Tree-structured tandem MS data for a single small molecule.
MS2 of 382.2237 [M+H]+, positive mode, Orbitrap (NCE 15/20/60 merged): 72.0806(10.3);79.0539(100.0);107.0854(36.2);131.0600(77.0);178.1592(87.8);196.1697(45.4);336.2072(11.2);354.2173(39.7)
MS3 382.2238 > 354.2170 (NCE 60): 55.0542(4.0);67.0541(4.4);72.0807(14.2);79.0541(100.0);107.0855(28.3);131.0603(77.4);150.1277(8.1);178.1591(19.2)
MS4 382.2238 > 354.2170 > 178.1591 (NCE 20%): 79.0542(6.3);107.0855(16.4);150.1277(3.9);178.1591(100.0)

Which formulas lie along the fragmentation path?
C21H28N5O2+ -(N2)-> C21H28N3O2+ -(C9H8N2O2)-> C12H20N+
Which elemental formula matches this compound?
C21H27N5O2
Can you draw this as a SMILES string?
CC1(C)CN(C(=O)Cc2ccc(-n3cnnn3)cc2)CC2(CC3CCC2C3)O1
